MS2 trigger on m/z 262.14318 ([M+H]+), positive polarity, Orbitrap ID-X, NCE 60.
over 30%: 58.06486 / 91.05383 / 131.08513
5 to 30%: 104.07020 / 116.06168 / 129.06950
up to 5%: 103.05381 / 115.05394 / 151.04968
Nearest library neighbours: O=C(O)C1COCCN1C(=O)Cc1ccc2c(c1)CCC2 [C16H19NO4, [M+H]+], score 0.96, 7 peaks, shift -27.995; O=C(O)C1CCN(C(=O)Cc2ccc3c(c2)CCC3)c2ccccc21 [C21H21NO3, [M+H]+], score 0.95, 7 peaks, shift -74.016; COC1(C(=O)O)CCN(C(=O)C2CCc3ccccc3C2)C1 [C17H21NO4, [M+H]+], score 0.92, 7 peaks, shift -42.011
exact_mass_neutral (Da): 261.1365
Neutral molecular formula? C15H19NO3
Fragment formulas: 131.08513 C10H11+; 91.05383 C7H7+; 58.06486 C3H8N+
Number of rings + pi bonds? 7
What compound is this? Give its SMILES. CCN(CC(=O)O)C(=O)Cc1ccc2c(c1)CCC2
